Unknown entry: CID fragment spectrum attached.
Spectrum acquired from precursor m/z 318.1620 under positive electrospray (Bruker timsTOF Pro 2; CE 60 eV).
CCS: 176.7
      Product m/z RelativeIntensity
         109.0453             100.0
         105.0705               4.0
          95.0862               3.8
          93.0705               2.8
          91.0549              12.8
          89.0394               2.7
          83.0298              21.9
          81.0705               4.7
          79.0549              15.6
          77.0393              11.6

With [M+H]+ as the ion type, we get M = 318.1620 - 1.0073 = 317.1547.
Taking C17H20FN3O2 from the 31 candidates at 10 ppm (+2.4 ppm error, RDBE 9).
Explaining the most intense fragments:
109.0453 C7H6F+, loss of C10H15N3O2; fluorobenzyl
95.0862 C7H11+, loss of C10H10FN3O2
81.0705 C6H9+, loss of C11H12FN3O2
Fragment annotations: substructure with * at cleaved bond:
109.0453 *Cc1ccc(F)cc1
So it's OCC12CCCC1CN(c1nc(Cc3ccc(F)cc3)no1)C2, which fits C17H20FN3O2.
